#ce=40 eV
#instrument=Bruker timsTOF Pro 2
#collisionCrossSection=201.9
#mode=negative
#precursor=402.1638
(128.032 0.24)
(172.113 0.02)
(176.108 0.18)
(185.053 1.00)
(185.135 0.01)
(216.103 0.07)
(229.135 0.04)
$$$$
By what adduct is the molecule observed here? [M-H]-. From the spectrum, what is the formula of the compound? C21H23F2N3O3. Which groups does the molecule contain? amide; benzene ring; aryl fluoride. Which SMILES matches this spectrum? CC(C)(C)c1ccc(C(=O)NCC(=O)NCC(=O)Nc2ccc(F)c(F)c2)cc1.
